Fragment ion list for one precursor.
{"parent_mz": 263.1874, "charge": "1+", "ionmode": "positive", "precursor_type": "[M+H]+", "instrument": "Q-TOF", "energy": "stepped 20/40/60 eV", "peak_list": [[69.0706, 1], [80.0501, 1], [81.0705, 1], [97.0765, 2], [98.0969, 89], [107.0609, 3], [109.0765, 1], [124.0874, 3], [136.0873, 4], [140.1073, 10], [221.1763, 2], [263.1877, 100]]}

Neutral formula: C14H22N4O
Predicted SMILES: Cc1cnc(C)c(NCC2CCN(C(C)=O)CC2)n1
Proposed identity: 1-(4-{[(3,6-dimethylpyrazin-2-yl)amino]methyl}piperidin-1-yl)ethan-1-one
